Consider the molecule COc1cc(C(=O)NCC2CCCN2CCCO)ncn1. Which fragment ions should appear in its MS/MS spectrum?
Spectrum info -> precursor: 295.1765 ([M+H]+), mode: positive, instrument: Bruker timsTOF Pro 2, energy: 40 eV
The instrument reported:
84.082 / 45.6 C5H10N+; 96.081 / 8.1 C6H10N+; 98.097 / 100.0 C6H12N+; 109.040 / 10.7 C5H5N2O+; 128.108 / 69.1 C7H14NO+; 137.035 / 7.4 C6H5N2O2+; 142.123 / 87.2 C8H16NO+; 220.108 / 15.0 C11H14N3O2+
